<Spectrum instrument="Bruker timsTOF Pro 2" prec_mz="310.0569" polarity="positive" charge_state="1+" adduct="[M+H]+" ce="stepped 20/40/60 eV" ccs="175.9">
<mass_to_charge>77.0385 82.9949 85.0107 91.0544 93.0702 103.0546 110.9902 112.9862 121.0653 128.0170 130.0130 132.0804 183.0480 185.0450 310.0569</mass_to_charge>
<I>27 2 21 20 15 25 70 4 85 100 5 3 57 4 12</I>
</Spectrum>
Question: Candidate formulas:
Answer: C14H15NO3S2 (+0.9 ppm), C11H16FNO4S2 (-2.8 ppm), C11H13F2NO5S (+4.4 ppm), C17H9ClFN3 (+8.8 ppm), C7H15F3N3O3PS (-8.9 ppm); 61 CHNOPSFCl formulas within 10 ppm
Question: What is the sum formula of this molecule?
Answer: C14H15NO3S2
Question: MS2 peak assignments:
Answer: 183.0480 C9H11O2S+; 128.0170 C5H6NOS+; 110.9902 C5H3OS+
Question: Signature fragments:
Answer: 91.0544 = benzyl/tropylium, 77.0385 = phenyl
Question: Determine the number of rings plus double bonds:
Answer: 8
Question: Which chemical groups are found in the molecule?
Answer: amide; sulfone; benzene ring; thiophene
Question: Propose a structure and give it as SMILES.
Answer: CC(NC(=O)c1cccs1)c1ccc(S(C)(=O)=O)cc1
Question: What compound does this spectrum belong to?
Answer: N-[1-(4-methanesulfonylphenyl)ethyl]thiophene-2-carboxamide
